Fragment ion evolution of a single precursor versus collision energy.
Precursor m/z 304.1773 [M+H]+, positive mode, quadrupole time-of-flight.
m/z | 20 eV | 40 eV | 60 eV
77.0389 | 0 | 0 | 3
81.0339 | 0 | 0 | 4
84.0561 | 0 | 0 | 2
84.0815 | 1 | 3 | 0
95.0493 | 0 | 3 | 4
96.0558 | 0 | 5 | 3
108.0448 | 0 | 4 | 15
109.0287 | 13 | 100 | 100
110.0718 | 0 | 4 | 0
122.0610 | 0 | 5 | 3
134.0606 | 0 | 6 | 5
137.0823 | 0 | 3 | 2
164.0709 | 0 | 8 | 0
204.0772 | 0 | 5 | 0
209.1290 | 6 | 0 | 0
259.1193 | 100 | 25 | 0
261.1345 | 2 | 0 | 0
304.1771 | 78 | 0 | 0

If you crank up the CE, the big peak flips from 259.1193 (C13H15N4O2+) to 109.0287 (C6H5O2+).
- Fragment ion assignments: 259.1193 C13H15N4O2+; 109.0287 C6H5O2+; 108.0448 C6H6NO+
- State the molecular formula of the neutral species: C15H21N5O2
- Predicted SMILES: Cc1cocc1C(=O)N1Cc2nnc(C)n2CC1CN(C)C
